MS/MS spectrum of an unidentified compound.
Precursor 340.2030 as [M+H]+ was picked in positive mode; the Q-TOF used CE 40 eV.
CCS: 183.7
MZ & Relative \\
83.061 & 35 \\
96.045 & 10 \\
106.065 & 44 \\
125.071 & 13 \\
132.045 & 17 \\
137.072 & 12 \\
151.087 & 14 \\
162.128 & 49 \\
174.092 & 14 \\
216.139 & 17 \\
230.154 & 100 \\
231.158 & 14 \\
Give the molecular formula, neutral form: C20H25N3O2
Identity: 4-(3-cyclopropyl-1,2,4-oxadiazol-5-yl)-1-(1,2,3,4,5,6-hexahydro-1-benzazocin-1-yl)butan-1-one
Elucidated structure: C(=O)(CCCc1nc(C2CC2)no1)N1CCCCCc2ccccc21
